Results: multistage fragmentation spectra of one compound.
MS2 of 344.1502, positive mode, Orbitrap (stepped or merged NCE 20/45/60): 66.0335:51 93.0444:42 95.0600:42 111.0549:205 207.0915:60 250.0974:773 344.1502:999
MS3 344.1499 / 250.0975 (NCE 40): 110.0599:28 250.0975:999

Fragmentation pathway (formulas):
C20H18N5O+, minus C5H6N2 gives C15H12N3O+
Adduct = [M+H]+
Formula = C20H17N5O
Smiles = c1ccn2cc(-c3cccc(NC(=O)c4cncc(C)n4)c3)nc2c1C
